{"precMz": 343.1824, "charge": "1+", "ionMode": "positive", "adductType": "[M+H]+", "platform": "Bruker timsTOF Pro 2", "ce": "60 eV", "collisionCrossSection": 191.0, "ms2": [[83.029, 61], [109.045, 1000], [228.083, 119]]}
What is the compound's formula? C20H23FN2O2. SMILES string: O=C(c1ccc(NCc2cccc(F)c2)cc1)N1CCC(CO)CC1. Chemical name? [1-(4-{[(3-fluorophenyl)methyl]amino}benzoyl)piperidin-4-yl]methanol.
